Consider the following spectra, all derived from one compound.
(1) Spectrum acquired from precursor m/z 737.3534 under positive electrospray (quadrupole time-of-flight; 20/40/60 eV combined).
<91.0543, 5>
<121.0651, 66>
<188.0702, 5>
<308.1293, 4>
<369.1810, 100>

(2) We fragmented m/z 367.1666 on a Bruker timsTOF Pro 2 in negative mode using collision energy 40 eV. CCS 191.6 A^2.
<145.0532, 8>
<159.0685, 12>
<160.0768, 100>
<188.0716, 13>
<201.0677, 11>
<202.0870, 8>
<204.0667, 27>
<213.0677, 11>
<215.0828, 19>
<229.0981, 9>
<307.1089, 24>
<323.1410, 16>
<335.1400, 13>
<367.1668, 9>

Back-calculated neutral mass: 368.1731 from 737.3534 as [2M+H]+; 368.1739 from 367.1666 as [M-H]-.
Question: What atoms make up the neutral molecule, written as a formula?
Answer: C21H24N2O4
Question: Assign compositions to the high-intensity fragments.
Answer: from the [2M+H]+ precursor, 369.1810 C21H25N2O4+, 308.1293 C19H18NO3+, 188.0702 C11H10NO2+, 121.0651 C8H9O+, 91.0543 C7H7+
Question: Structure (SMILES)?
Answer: c12cc(C(=O)N(CCO)Cc3ccccc3OC)ccc1C(C)(C)C(=O)N2
